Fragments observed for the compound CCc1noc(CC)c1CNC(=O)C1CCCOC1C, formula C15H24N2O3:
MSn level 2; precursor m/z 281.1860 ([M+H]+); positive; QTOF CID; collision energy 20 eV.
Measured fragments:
82.066	2	C5H8N+
99.081	17	C6H11O+
110.061	95	C6H8NO+
126.092	100	C7H12NO+
127.076	67	C7H11O2+
138.092	69	C8H12NO+
144.102	12	C7H14NO2+
155.118	6	C8H15N2O+
156.102	9	C8H14NO2+
281.187	23	C15H25N2O3+
CCS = 169.1
